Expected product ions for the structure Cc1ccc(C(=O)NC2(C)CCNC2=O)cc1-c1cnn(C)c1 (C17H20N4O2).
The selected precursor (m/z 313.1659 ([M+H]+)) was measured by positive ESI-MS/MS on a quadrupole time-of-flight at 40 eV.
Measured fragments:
strong (>30%): 171.093 199.087
medium (5-30%): 130.066 143.073 144.081 154.066 155.066 156.069 170.085
weak (<5%): 98.060 103.055 115.055 117.071 127.055 142.066 198.103
